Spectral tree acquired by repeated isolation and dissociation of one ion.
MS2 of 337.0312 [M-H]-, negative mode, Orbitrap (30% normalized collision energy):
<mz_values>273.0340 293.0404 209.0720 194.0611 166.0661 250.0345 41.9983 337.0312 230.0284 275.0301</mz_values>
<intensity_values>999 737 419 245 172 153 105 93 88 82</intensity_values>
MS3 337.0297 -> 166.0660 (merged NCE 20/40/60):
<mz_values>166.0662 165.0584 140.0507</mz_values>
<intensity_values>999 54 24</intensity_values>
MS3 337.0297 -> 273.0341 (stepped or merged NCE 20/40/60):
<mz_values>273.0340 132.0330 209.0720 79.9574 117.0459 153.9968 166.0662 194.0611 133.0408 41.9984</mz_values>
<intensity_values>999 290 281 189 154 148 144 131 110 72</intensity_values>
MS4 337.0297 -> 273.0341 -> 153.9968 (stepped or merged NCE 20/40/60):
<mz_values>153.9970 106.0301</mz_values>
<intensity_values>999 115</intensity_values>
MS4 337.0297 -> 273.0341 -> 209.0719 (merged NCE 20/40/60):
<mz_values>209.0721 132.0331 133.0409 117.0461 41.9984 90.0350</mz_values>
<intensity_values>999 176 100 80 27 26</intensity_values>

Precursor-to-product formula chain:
C14H10FN2O5S- -(CHFO2)-> C13H9N2O3S- -(C7H5NO)-> C6H4NO2S-
MolecularFormula: C14H11FN2O5S. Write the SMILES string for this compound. NC(=O)c1ccccc1NS(=O)(=O)c1ccc(C(=O)O)cc1F.
